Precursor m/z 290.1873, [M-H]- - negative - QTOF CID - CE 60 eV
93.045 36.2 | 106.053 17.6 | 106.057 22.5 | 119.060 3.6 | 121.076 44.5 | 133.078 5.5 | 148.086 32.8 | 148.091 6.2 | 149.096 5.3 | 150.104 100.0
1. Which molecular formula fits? C16H25N3O2
2. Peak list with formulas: 150.104 C8H12N3-, 121.076 C7H9N2-, 93.045 C5H5N2-
3. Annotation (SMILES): c1(C2CCN(C(=O)C3CCCOC3CC)CC2)ncc[nH]1
